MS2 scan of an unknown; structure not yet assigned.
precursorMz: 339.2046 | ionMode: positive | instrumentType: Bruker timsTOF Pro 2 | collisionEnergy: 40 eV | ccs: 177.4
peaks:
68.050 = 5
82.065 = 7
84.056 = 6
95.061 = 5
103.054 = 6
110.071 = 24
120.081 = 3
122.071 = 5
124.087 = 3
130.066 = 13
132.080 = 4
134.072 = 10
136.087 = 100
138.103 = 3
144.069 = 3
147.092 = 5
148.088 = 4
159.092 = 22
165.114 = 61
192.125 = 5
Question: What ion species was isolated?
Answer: [M+H]+
Question: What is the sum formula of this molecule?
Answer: C17H22N8
Question: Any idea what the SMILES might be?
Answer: Cc1nc2n(n1)CC(NCc1nnnn1-c1c(C)cccc1C)CC2
